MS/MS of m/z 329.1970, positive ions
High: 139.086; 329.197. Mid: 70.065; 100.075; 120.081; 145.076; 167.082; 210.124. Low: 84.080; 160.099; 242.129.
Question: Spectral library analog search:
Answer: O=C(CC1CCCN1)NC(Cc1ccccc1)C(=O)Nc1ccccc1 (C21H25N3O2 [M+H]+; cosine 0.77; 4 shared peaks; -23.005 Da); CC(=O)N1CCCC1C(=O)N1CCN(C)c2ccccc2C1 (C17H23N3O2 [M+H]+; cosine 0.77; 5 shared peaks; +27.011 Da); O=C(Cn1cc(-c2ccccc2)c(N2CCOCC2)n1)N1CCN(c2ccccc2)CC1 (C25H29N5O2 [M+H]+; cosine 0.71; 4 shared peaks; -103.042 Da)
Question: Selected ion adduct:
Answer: [M+H]+
Question: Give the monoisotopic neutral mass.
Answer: 328.1899
Question: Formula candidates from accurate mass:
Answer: C18H24N4O2 (-0.6 ppm), C15H28ClF3N2 (+1.3 ppm), C10H28N6O4S (+1.4 ppm), C12H30Cl2N6 (-3.6 ppm); 16 CHNOPSFCl formulas within 5 ppm
Question: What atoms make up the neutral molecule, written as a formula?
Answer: C18H24N4O2
Question: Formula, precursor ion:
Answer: C18H25N4O2+
Question: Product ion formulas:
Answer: 242.129 C14H16N3O+; 210.124 C10H16N3O2+; 167.082 C8H11N2O2+; 145.076 C9H9N2+; 139.086 C7H11N2O+; 120.081 C8H10N+; 100.075 C5H10NO+; 70.065 C4H8N+
Question: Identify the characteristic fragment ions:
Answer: 70.065 = pyrrolinium (proline/pyrrolidine immonium)
Question: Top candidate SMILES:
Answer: C1CN(c2ccccc2)CCN1CCN1C(=O)C2CCCN2C1=O
Question: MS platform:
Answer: Orbitrap ID-X
Question: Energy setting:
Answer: NCE 20/45/60 merged
